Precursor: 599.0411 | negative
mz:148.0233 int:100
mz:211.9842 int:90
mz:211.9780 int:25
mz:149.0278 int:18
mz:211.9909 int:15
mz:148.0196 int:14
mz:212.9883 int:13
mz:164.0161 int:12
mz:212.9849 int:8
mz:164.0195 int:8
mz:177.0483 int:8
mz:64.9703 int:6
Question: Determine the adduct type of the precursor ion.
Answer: [2M-H]-
Question: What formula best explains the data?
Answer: C11H12N2O4S2
Question: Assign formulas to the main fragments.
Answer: 211.9842 C8H6NO2S2-; 148.0233 C8H6NS-; 64.9703 HO2S-
Question: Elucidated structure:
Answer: Cc1nc2ccc(S(=O)(=O)N(C)CC(=O)O)cc2s1
Question: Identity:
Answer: 2-(N-methyl-2-methyl-1,3-benzothiazole-6-sulfonamido)acetic acid
Question: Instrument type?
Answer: Bruker timsTOF Pro 2
Question: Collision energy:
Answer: 60 eV
Question: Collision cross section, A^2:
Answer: 217.1
